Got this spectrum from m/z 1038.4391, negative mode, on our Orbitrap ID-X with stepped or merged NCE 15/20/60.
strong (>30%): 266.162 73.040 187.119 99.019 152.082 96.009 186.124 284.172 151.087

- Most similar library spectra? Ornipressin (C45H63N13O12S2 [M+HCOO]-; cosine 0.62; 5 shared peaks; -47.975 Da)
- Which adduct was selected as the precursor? [M+HCOO]-
- Formula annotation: C43H67N11O12S2
- Assign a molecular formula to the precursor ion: C44H68N11O14S2-
- Lost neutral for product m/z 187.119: C37H53N7O12S2
- double_bond_equivalents: 16
- Biosynthesis-based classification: Amino acids and Peptides > Oligopeptides
- Annotated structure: CCOc1ccc(CC2NC(=O)CCSSCC(C(=O)N3CCCC3C(=O)NC(CCCN)C(=O)NCC(N)=O)NC(=O)C(CC(N)=O)NC(=O)C(C(C)O)NC(=O)C(C(C)CC)NC2=O)cc1
- Proper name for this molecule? Atosiban
- What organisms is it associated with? Taiwanofungus camphoratus
